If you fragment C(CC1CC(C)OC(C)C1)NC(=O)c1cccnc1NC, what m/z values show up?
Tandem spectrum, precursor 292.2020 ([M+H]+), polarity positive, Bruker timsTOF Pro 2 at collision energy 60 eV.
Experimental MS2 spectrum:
135.056	29
120.033	6
108.045	86
107.061	37
92.038	18
80.051	73
78.035	100
